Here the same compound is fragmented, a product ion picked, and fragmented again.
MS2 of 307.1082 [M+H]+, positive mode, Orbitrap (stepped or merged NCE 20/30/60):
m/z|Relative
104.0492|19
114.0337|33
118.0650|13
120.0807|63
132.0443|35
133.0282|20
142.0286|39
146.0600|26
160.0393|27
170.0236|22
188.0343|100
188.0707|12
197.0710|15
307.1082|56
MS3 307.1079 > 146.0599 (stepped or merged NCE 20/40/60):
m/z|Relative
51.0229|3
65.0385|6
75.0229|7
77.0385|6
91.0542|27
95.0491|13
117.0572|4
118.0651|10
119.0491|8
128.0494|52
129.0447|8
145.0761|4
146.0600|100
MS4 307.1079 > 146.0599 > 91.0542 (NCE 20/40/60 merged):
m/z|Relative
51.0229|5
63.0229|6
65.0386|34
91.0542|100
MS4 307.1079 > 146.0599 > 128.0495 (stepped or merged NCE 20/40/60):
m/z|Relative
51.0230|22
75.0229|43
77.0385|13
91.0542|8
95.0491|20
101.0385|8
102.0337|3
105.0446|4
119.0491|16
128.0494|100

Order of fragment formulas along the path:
C18H15N2O3+ -(C9H7NO2)-> C9H8NO+ -(C2HNO)-> C7H7+
C18H15N2O3+ -(C9H7NO2)-> C9H8NO+ -(H2O)-> C9H6N+
formula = C18H14N2O3
smiles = N#CC(=Cc1ccc(O)c(O)c1)C(=O)N1CCc2ccccc21
name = Tyrphostin AG 528
